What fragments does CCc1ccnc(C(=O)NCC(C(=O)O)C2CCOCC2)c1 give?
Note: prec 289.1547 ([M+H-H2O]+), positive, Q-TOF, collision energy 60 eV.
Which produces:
65.0380   21, 66.0451   46, 77.0380   252, 78.0488   32, 79.0545   227, 91.0548   284, 95.0491   71, 95.0728   22, 97.0772   24, 106.0652   999, 110.0698   33, 117.0575   34, 133.0666   49, 175.0315   37
Collision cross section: 170.2
